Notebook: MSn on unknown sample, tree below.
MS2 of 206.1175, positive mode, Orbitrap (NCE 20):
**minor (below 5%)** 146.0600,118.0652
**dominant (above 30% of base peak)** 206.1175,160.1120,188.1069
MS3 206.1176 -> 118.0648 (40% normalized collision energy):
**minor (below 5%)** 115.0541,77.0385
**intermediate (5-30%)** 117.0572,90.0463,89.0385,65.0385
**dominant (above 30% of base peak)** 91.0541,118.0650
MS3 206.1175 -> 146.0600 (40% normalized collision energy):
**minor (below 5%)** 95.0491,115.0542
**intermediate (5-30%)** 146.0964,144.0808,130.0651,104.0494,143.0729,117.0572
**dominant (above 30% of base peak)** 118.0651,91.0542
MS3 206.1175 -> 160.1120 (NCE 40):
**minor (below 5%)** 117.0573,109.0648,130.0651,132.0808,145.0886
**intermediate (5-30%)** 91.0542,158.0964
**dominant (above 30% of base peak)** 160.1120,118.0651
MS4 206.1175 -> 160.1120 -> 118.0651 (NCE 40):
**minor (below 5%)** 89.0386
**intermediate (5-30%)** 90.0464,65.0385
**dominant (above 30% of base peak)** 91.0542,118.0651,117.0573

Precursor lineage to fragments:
C12H16NO2+ -(C4H8O2)-> C8H8N+
C12H16NO2+ -(C3H8O)-> C9H8NO+
C12H16NO2+ -(CH2O2)-> C11H14N+ -(C3H6)-> C8H8N+
{"adduct": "[M+H]+", "formula": "C12H15NO2", "name": "2-[2-(pyrrolidin-1-yl)phenyl]acetic acid", "smiles": "O=C(O)Cc1ccccc1N1CCCC1"}
